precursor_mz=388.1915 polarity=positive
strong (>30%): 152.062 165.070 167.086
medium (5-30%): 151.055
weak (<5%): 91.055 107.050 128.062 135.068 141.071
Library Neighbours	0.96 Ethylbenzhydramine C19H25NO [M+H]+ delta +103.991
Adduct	[M+H]+
Formula	C25H25NO3
Smiles	O=C(CC(c1ccccc1)c1ccccc1)N1CCOC(c2cccc(O)c2)C1
Instrument	Bruker timsTOF Pro 2
Collision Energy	60 eV
Ccs	197.3
